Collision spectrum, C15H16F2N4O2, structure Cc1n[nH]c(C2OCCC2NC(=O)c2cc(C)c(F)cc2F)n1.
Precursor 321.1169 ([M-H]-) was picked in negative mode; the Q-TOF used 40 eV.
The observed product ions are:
{92.049, 9},{107.030, 95} "C7H4F-",{110.036, 12} "C4H4N3O-",{120.054, 4},{125.042, 4}
{127.037, 31} "C7H5F2-",{165.044, 5},{190.067, 7} "C11H9FNO-",{193.071, 100} "C8H9N4O2-",{321.114, 5} "C15H15F2N4O2-"
Collision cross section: 178.2
